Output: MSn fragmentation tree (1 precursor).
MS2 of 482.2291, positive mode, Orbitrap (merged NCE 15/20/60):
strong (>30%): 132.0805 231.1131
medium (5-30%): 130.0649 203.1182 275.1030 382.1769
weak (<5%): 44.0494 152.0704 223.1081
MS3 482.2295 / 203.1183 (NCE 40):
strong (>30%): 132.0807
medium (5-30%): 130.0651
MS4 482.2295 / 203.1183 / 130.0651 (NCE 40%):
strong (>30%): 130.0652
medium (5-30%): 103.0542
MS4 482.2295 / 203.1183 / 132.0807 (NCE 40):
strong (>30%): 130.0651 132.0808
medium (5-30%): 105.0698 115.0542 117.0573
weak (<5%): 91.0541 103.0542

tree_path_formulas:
C26H32N3O6+, minus C14H17NO5 gives C12H15N2O+, minus C3H7NO gives C9H8N+
C26H32N3O6+, minus C14H17NO5 gives C12H15N2O+, minus C3H5NO gives C9H10N+
Precursor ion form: [M+H]+
Chemical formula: C26H31N3O6
What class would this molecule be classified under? Organic acids and derivatives > Carboxylic acids and derivatives > Amino acids, peptides, and analogues
Structure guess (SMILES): CC(NC(=O)C1Cc2ccccc2CN1C(=O)OC(C)(C)C)C(=O)Nc1ccc2c(c1)OCCO2
